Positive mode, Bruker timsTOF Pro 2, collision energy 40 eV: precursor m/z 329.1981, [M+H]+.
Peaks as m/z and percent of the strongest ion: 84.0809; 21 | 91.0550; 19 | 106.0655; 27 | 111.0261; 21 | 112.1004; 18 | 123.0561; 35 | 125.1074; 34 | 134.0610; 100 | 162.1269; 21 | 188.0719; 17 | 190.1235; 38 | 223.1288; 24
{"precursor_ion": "C18H25N4O2+", "fragments": "190.1235 C12H16NO+; 188.0719 C11H10NO2+; 162.1269 C11H16N+; 134.0610 C8H8NO+; 123.0561 C6H7N2O+; 106.0655 C7H8N+; 91.0550 C7H7+; 84.0809 C5H10N+", "diagnostic_ions": "91.0550 = benzyl/tropylium", "formula": "C18H24N4O2", "groups": "amide, benzene ring, pyrazole", "smiles": "CCC(C)NC(=O)c1ccc(CNC(=O)CCn2cccn2)cc1", "name": "N-(butan-2-yl)-4-{[3-(1H-pyrazol-1-yl)propanamido]methyl}benzamide"}
